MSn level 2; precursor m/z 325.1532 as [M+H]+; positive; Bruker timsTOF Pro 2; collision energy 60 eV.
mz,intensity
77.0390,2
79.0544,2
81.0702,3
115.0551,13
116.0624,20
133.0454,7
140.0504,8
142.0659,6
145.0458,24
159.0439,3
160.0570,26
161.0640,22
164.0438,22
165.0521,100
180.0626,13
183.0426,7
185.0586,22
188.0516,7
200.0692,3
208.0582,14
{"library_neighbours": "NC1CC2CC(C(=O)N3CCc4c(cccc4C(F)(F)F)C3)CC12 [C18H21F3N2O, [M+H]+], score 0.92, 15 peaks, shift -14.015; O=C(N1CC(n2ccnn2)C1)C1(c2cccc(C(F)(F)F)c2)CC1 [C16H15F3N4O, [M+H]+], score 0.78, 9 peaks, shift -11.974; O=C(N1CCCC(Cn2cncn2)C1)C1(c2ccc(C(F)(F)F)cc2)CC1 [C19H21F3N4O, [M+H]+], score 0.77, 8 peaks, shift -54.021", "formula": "C17H19F3N2O", "fragments": "185.0586 C10H8F3+, 161.0640 C10H8FN+, 116.0624 C9H8+", "smiles": "NC1CC(C(=O)N2CCc3c(cccc3C(F)(F)F)C2)C2CC12"}
